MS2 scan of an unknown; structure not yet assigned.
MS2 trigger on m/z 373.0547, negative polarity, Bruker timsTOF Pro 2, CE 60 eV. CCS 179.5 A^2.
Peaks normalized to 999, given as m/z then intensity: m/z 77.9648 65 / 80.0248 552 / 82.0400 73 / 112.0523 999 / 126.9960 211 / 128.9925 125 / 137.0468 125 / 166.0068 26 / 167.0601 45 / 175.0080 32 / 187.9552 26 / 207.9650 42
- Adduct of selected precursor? [M-H]-
- Determine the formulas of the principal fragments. 207.9650 C6H4ClFNO2S-, 137.0468 C5H5N4O-, 82.0400 C3H4N3-, 80.0248 C3H2N3-, 77.9648 NO2S-
- From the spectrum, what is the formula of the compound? C14H16ClFN4O3S
- What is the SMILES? Clc1cccc(S(=O)(=O)NC2CCCn3nc(COC)nc32)c1F
